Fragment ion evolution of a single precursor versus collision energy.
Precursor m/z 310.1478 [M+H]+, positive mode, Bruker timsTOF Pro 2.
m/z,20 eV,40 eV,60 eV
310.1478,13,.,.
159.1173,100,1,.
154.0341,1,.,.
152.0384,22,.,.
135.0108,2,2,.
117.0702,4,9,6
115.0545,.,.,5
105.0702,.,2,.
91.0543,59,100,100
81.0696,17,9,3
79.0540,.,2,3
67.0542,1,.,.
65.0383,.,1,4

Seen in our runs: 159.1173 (C12H15+) tops the low-energy scan, 91.0543 (C7H7+) tops the high-energy scan.
FRAGMENTS	159.1173 C12H15+, 152.0384 C4H10NO3S+, 91.0543 C7H7+, 81.0696 C6H9+
FORMULA	C16H23NO3S
SMILES	CC(C(=O)NC1CCCCC1c1ccccc1)S(C)(=O)=O
